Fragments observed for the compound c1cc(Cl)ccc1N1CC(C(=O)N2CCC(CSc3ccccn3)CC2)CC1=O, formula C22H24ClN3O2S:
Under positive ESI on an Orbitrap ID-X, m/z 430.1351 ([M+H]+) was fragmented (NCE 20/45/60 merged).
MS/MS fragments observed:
m/z       Relative
===================
81.070    22
98.096    61
100.039   9
112.021   26
124.021   10
140.026   64
152.107   8
180.102   7
192.084   10
291.116   46
319.120   14
430.134   100
